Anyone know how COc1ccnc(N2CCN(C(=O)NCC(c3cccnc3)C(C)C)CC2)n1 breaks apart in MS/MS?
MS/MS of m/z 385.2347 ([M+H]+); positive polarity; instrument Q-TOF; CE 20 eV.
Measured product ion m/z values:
[
152.083 <50>
191.119 <52>
195.124 <958>
221.103 <108>
385.235 <999>
]
CCS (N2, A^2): 186.7
